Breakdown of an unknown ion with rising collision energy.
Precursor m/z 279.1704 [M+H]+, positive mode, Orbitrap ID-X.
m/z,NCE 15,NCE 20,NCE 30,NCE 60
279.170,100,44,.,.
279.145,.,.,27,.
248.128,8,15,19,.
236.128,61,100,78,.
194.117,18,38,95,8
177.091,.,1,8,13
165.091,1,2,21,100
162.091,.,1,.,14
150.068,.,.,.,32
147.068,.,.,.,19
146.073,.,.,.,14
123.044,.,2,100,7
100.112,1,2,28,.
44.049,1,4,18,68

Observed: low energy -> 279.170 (C15H23N2O3+) base peak; high energy -> 165.091 (C10H13O2+) base peak.
Fragments: 248.128 C14H18NO3+, 236.128 C13H18NO3+, 194.117 C11H16NO2+, 177.091 C11H13O2+, 165.091 C10H13O2+, 162.091 C10H12NO+, 150.068 C9H10O2+, 147.068 C9H9NO+
Formula: C15H22N2O3
Smiles: CNCCC(=O)N1CCc2cc(OC)c(OC)cc2C1
